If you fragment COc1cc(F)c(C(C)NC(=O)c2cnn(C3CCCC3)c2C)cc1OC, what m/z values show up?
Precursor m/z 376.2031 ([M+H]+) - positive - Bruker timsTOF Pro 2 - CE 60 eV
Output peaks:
| m/z | rel. int. |
|---|---|
| 68.014 | 13 |
| 83.061 | 54 |
| 85.040 | 16 |
| 103.055 | 28 |
| 109.041 | 80 |
| 122.053 | 9 |
| 123.061 | 13 |
| 125.040 | 26 |
| 126.067 | 20 |
| 137.040 | 24 |
| 138.048 | 18 |
| 139.056 | 33 |
| 140.063 | 17 |
| 148.052 | 12 |
| 151.057 | 13 |
| 152.064 | 63 |
| 153.035 | 35 |
| 163.076 | 11 |
| 168.059 | 100 |
| 183.082 | 86 |
Collision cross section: 201.8
